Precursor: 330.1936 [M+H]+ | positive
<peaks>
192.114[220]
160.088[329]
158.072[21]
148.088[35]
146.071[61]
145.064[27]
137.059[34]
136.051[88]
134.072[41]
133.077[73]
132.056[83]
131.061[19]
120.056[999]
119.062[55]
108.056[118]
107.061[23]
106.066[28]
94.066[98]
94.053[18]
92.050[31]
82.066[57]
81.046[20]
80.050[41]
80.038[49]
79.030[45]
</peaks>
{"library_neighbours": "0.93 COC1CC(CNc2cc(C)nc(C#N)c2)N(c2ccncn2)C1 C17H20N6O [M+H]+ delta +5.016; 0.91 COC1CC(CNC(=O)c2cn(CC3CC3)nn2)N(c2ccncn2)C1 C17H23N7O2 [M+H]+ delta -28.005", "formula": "C17H23N5O2", "smiles": "COC1CC(CNCc2cc(C3CC3)no2)N(c2ccncn2)C1", "name": "[(3-cyclopropyl-1,2-oxazol-5-yl)methyl]({[(2R,4R)-4-methoxy-1-(pyrimidin-4-yl)pyrrolidin-2-yl]methyl})amine", "instrument": "Bruker timsTOF Pro 2", "collision_energy": "60 eV", "ccs": "177.0"}
